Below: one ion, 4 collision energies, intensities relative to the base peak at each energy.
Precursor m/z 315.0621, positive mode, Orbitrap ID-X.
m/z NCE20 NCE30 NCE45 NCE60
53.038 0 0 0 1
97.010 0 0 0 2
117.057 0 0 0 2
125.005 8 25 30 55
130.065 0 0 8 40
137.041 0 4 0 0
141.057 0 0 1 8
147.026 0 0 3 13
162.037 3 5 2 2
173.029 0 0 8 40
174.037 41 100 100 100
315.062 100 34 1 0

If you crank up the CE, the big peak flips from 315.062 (C16H15N2OS2+) to 174.037 (C10H8NS+).
1. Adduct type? [M+H]+
2. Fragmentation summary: 174.037 C10H8NS+; 173.029 C10H7NS+; 125.005 C6H5OS+
3. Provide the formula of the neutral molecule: C16H14N2OS2
4. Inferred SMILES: Cc1csc(C(=O)NCc2cccnc2-c2cccs2)c1
